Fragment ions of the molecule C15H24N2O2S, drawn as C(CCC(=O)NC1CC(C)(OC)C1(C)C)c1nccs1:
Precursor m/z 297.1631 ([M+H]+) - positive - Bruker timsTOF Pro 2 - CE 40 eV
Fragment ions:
154.033 : 0.56 C7H8NOS+, 126.038 : 1.00 C6H8NS+, 98.007 : 0.08 C4H4NS+, 95.086 : 0.21 C7H11+, 93.071 : 0.04 C7H9+, 67.055 : 0.04 C5H7+
Ion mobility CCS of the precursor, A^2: 175.4
